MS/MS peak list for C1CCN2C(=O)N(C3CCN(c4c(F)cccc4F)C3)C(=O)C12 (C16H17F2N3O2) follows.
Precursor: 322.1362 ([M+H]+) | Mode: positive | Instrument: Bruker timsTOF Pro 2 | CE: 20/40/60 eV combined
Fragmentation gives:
{70.0652, 84};
{95.0292, 45};
{96.0445, 21};
{113.0199, 23};
{120.0249, 70};
{127.0360, 25};
{140.0312, 389};
{142.0468, 264};
{148.0310, 32};
{154.0466, 39};
{165.1029, 53};
{180.0626, 78};
{182.0782, 334};
{197.0529, 23};
{225.0841, 71};
{322.1371, 999}
